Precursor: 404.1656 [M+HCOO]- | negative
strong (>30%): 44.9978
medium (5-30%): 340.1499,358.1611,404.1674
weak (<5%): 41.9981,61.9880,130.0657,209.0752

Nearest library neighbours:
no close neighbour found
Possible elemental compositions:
C13H31Cl2N5S (-0.9 ppm), C19H25N3O2S (+1.8 ppm), C18H27ClFNO3 (+2.9 ppm), C18H30ClNO2S (-3.3 ppm), C16H23F2N3O4 (+4.8 ppm); 30 CHNOPSFCl formulas within 5 ppm
Best-fit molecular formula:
C19H25N3O2S
Precursor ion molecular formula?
C20H26N3O4S-
Product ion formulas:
358.1611 C19H24N3O2S-, 340.1499 C19H22N3OS-
What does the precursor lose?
CH2O2 (formic acid from the adduct) to 358.1611
Functional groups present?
alcohol; urea; benzene ring; thiazole
Enter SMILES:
c1(CCNC(=O)NC2c3ccccc3CC2O)csc(C(C)(C)C)n1
Instrument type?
Orbitrap ID-X
Collision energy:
stepped or merged NCE 15/20/60
